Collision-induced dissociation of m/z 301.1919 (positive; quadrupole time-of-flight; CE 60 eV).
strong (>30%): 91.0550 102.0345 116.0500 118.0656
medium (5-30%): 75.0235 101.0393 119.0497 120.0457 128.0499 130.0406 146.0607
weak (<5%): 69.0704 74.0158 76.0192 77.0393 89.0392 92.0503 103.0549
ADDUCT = [M+H]+
NEUTRAL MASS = 300.1838
FORMULA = C18H24N2O2
RDBE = 8
GROUPS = amide, nitrile, benzene ring
SMILES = c1(C#N)cccc(OC(C)C(=O)NC2(C)CCC(C)CC2)c1
